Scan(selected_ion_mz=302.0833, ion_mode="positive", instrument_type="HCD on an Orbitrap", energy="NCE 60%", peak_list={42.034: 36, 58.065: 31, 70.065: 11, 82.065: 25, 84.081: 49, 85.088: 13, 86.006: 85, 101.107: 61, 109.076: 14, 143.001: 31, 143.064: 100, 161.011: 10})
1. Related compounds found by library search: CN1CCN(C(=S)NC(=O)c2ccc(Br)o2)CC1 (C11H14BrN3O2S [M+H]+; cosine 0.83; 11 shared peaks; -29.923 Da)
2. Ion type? [M+H]+
3. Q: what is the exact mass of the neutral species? 301.0764
4. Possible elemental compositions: C9H18ClFN3O3P (+0.6 ppm), C9H12FN7O2S (+1.0 ppm), C11H16ClN5OS (-1.3 ppm), C7H17FN5O3PS (-4.5 ppm); 25 CHNOPSFCl formulas within 5 ppm
5. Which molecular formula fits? C11H16ClN5OS
6. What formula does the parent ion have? C11H17ClN5OS+
7. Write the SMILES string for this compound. CN1CCN(C(=S)NC(=O)c2nn(C)cc2Cl)CC1
8. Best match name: 4-chloro-1-methyl-N-[(4-methyl-1-piperazinyl)carbothioyl]-1H-pyrazole-3-carboxamide
